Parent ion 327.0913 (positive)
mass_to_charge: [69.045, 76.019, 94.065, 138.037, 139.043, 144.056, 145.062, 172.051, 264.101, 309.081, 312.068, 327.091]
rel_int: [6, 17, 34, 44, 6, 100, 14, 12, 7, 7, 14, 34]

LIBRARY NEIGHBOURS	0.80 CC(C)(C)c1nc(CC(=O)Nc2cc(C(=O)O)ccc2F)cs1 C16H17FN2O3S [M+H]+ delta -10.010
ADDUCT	[M+H]+
NEUTRAL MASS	326.0837
CANDIDATE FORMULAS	C16H14N4O2S (+0.8 ppm), C13H21ClFO4P (-3.0 ppm), C9H17F3O9 (+4.8 ppm), C15H19Cl2F3 (+7.5 ppm), C12H20ClFN2O3S (-8.3 ppm); 80 CHNOPSFCl formulas within 10 ppm
FORMULA	C16H14N4O2S
PRECURSOR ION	C16H15N4O2S+
GROUPS	amide, benzene ring, pyridine, pyrazole
SMILES	c1ccn(-c2ccnc(C(=O)Nc3ccccc3S(C)=O)c2)n1
INSTRUMENT	Bruker timsTOF Pro 2
COLLISION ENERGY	20/40/60 eV combined
CCS	171.0
